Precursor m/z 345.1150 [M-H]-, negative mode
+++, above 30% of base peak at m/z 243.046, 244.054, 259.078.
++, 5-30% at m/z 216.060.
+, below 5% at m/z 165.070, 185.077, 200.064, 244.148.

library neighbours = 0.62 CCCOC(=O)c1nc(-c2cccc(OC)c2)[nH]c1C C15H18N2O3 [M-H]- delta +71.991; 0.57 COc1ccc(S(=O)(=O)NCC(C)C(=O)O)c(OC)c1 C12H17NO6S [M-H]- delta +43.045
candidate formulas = C19H19FO5 (+1.8 ppm), C11H24ClFN4O3S (-5.5 ppm), C12H14N10O3 (-8.0 ppm), C15H20F6S (+9.5 ppm), C9H23FN6O3S2 (-9.9 ppm); 86 CHNOPSFCl formulas within 10 ppm
formula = C19H19FO5
precursor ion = C19H18FO5-
groups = carboxylic acid, methoxy, benzene ring, aryl fluoride
smiles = CC(C)(Oc1cc2c(cc1-c1ccc(F)c(OC)c1)CCO2)C(=O)O
instrument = Bruker timsTOF Pro 2
collision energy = 40 eV
ccs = 184.4
